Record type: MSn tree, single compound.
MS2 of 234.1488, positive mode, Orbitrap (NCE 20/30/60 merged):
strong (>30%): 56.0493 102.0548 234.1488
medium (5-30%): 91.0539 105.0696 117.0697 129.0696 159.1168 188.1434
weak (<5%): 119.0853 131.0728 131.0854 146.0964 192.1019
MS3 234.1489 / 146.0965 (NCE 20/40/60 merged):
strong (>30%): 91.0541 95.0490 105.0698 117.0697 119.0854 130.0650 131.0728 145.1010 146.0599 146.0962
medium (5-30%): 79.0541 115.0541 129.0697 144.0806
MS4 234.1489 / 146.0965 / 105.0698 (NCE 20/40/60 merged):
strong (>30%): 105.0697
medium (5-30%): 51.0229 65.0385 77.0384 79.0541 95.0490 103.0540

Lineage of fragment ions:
C14H20NO2+, minus C4H8O2 gives C10H12N+, minus C2H3N gives C8H9+
Adduct: [M+H]+
Formula: C14H19NO2
Smiles: C1(C)CC(c2ccccc2C)CN1CC(=O)O
